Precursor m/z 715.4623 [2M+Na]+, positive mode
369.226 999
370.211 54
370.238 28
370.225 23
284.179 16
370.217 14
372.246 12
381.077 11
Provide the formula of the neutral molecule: C19H30N4O2
Instrument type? Bruker timsTOF Pro 2
Energy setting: stepped 20/40/60 eV
CCS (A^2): 259.3
